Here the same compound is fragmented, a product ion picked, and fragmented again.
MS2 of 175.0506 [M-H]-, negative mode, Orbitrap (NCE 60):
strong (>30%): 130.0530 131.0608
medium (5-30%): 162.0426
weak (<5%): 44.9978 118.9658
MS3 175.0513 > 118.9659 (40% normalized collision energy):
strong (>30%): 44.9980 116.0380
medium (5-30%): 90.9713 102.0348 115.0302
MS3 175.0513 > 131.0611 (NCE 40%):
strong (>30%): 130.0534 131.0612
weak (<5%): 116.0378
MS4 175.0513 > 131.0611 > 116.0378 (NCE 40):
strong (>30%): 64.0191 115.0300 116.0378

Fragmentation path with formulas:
C9H7N2O2- -(CO2)-> C8H7N2- -(CH3)-> C7H4N2-
Question: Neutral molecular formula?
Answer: C9H8N2O2
Question: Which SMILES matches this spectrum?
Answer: Cc1nc2ccc(C(=O)O)cc2[nH]1
